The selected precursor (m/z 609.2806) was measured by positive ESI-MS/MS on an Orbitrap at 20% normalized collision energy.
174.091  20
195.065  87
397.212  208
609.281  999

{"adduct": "[M+H]+", "candidate_formulas": "C35H37FN6OS (-0.1 ppm), C33H40N2O9 (-0.1 ppm), C29H44F4N2O3S2 (+0.6 ppm), C20H45ClN8O9S (+2.4 ppm), C30H46ClN4O3PS (+2.7 ppm); 282 CHNOPSFCl formulas within 5 ppm", "formula": "C33H40N2O9", "groups": "ester, methoxy, tertiary amine, benzene ring, indole, piperidine", "smiles": "COC(=O)C1C2CC3c4[nH]c5cc(OC)ccc5c4CCN3CC2CC(OC(=O)c2cc(OC)c(OC)c(OC)c2)C1OC", "name": "reserpine"}
